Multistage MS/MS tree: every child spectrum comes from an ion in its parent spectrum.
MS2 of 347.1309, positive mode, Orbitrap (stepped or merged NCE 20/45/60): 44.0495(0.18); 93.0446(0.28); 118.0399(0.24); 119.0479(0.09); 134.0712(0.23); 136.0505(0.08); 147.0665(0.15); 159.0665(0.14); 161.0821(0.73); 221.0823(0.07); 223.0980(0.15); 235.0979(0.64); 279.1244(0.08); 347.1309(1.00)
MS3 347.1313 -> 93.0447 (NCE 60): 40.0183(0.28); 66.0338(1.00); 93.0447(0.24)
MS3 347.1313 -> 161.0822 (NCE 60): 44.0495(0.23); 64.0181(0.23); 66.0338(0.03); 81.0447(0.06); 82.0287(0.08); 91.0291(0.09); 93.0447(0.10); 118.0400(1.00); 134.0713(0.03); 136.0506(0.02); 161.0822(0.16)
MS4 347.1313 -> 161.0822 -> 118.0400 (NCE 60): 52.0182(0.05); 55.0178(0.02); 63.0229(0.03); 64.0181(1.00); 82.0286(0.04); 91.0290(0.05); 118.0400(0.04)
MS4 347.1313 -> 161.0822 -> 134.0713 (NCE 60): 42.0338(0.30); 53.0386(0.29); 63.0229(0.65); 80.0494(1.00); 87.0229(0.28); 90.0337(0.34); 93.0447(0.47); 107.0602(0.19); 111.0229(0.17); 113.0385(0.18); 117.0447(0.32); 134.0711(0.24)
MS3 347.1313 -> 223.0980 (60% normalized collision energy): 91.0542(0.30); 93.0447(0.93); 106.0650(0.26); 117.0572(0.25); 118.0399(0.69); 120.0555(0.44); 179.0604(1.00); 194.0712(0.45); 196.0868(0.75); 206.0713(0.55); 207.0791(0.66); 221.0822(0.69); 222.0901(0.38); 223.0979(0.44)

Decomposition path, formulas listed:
C17H17F2N4O2+ -(C9H8F2O2)-> C8H9N4+ -(C2H5N)-> C6H4N3+
C17H17F2N4O2+ -(C9H8F2O2)-> C8H9N4+ -(CHN)-> C7H8N3+
C17H17F2N4O2+ -(C4H6F2O2)-> C13H11N4+
Anyone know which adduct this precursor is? [M+H]+. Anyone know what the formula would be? C17H16F2N4O2. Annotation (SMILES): FC(F)Oc1cccc(C2CN(c3ncnc4[nH]ccc34)CCO2)c1. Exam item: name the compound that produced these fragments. 2-[3-(difluoromethoxy)phenyl]-4-{7H-pyrrolo[2,3-d]pyrimidin-4-yl}morpholine.
